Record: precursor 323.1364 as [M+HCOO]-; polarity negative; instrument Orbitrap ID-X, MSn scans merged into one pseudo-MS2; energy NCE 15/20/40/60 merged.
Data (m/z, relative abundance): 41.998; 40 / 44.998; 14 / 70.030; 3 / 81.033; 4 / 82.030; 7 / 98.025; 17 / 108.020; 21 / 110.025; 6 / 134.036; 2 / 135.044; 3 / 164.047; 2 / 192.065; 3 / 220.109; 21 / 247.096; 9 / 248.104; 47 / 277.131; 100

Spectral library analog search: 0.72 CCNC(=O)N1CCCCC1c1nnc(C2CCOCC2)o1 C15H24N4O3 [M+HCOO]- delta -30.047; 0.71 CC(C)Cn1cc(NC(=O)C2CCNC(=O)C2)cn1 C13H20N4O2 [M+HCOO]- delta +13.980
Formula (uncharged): C13H18N4O3
How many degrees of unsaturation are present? 7
Molecular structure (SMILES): O=C1CC(C(=O)Nc2cnn(CC3CCCO3)c2)CN1
